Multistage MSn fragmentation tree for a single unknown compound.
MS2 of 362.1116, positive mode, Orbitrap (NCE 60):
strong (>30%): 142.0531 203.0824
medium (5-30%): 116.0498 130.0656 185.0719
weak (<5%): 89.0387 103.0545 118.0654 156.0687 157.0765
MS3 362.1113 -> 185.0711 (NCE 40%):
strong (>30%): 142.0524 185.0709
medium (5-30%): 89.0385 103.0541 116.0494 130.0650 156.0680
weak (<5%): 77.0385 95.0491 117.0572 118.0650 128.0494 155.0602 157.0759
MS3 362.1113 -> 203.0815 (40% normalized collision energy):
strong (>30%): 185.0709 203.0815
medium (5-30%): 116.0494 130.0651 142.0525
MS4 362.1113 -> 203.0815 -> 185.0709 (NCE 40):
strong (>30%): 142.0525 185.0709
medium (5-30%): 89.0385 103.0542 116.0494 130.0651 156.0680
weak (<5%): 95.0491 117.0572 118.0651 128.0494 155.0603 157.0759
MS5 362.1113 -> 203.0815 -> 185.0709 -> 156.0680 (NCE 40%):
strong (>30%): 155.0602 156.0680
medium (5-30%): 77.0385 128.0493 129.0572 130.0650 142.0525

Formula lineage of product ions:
C18H15F3N3O2+ -(C7H6F3NO)-> C11H9N2O+
{"adduct": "[M+H]+", "formula": "C18H14F3N3O2", "name": "N-[4-(difluoromethoxy)-3-fluorophenyl]-5-methyl-1-phenyl-1H-pyrazole-3-carboxamide", "smiles": "c1(NC(=O)c2cc(C)n(-c3ccccc3)n2)ccc(OC(F)F)c(F)c1"}
